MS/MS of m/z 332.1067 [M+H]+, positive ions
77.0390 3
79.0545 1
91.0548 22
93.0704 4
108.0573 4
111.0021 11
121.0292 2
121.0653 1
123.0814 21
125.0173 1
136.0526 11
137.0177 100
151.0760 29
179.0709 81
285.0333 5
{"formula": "C16H17N3O3S", "fragments": "285.0333 C14H9N2O3S+, 179.0709 C10H11O3+, 151.0760 C9H11O2+, 137.0177 C6H5N2S+, 123.0814 C8H11O+, 93.0704 C7H9+, 91.0548 C7H7+", "diagnostic_ions": "77.0390 = phenyl", "rdbe": "10", "groups": "amide; methoxy; benzene ring; imidazole; thiazole", "smiles": "COc1cc(C(=O)NCc2cn3ccsc3n2)cc(OC)c1C", "instrument": "Bruker timsTOF Pro 2", "collision_energy": "40 eV", "ccs": "184.5"}
